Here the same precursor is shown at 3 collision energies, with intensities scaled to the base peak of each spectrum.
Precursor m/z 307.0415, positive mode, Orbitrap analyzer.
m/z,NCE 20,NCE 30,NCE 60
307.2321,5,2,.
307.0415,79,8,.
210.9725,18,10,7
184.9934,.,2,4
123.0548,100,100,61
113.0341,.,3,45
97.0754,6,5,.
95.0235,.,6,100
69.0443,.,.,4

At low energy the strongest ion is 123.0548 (C6H7N2O+), but at high energy 95.0235 (C4H3N2O+) outgrows it.
adduct: [M+H]+
fragments: 210.9725 C8H4ClN2OS+; 123.0548 C6H7N2O+; 95.0235 C4H3N2O+
formula: C13H11ClN4OS
smiles: CCn1nccc1C(=O)Nc1nc2c(Cl)cccc2s1
